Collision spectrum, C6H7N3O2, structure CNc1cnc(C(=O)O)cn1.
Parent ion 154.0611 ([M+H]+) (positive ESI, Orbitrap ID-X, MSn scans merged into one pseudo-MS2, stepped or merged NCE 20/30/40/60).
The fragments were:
m/z=52.0180 intensity=12
m/z=54.0337 intensity=46
m/z=66.0211 intensity=49
m/z=81.0446 intensity=87 ion=C4H5N2+
m/z=85.0395 intensity=11
m/z=126.0661 intensity=100 ion=C5H8N3O+
m/z=136.0505 intensity=37 ion=C6H6N3O+
m/z=154.0611 intensity=92 ion=C6H8N3O2+
